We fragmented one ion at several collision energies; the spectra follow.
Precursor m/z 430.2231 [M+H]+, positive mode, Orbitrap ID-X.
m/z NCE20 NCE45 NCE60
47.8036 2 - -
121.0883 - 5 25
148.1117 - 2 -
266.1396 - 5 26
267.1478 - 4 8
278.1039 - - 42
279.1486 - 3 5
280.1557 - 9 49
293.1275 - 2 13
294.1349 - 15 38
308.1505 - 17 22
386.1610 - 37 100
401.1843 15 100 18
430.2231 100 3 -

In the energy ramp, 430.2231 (C25H28N5O2+) starts as the base peak and 386.1610 (C22H20N5O2+) ends as it.
1. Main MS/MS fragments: 401.1843 C23H23N5O2+; 386.1610 C22H20N5O2+; 308.1505 C17H18N5O+; 294.1349 C16H16N5O+; 280.1557 C16H18N5+; 266.1396 C15H16N5+; 121.0883 C8H11N+
2. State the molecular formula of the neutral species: C25H27N5O2
3. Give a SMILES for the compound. CCN(CC)c1ccc(-n2nc3cc(C)c(NC(=O)COc4ccccc4)cc3n2)cc1
